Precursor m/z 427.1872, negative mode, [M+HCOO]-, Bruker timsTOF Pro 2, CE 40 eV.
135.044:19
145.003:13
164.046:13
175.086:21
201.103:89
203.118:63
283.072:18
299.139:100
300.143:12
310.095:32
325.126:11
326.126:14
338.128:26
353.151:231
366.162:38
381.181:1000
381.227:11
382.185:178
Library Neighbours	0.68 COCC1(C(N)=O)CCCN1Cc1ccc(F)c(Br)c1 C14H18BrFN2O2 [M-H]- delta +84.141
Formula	C22H26N2O4
Fragments	381.181 C22H25N2O4-; 366.162 C21H22N2O4-; 353.151 C20H21N2O4-; 310.095 C17H14N2O4-; 299.139 C17H19N2O3-; 203.118 C12H15N2O-; 201.103 C12H13N2O-
Rdbe	11
Groups	amide; methoxy; secondary amine; benzene ring
Smiles	COc1cc(CNCc2cccc(NC(=O)C3CCC3)c2)cc2c1OCCO2
Name	N-[3-({[(8-methoxy-2,3-dihydro-1,4-benzodioxin-6-yl)methyl]amino}methyl)phenyl]cyclobutanecarboxamide
